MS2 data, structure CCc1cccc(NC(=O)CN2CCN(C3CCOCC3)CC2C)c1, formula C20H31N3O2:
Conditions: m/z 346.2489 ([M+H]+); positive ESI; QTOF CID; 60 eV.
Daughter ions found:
83.061 9 C4H7N2+
84.082 24 C5H10N+
94.067 7 C6H8N+
96.082 40 C6H10N+
97.077 59 C5H9N2+
98.085 31 C5H10N2+
98.097 11 C6H12N+
110.097 11 C7H12N+
111.093 25 C6H11N2+
112.100 39 C6H12N2+
113.108 23 C6H13N2+
124.100 11 C7H12N2+
125.108 21 C7H13N2+
126.116 8 C7H14N2+
134.097 10 C9H12N+
137.108 8 C8H13N2+
140.108 16 C8H14NO+
182.142 100 C10H18N2O+
197.166 15 C11H21N2O+
Collision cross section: 190.6
